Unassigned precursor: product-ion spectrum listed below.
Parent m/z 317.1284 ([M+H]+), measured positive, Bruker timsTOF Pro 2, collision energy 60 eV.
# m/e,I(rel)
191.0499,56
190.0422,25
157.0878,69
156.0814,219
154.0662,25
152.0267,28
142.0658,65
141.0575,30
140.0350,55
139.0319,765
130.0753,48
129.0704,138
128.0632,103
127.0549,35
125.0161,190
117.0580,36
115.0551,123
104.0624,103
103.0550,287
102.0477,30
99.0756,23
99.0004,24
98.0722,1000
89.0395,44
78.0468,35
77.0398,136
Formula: C15H17ClN6
Groups: benzene ring; aryl chloride
Smiles: Cc1nc(C)n(Cc2cn(Cc3ccc(Cl)c(C)c3)nn2)n1
Name: 1-({1-[(4-chloro-3-methylphenyl)methyl]-1H-1,2,3-triazol-4-yl}methyl)-3,5-dimethyl-1H-1,2,4-triazole
